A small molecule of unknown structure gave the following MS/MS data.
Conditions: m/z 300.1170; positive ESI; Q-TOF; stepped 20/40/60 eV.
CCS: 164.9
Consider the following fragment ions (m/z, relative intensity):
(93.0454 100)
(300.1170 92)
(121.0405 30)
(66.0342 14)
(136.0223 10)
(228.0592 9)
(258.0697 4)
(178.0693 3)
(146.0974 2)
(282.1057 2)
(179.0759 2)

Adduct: [M+H]+
Formula: C16H17N3OS
Smiles: Cc1cnc(C(=O)N2CCC(C)Sc3ccccc32)cn1
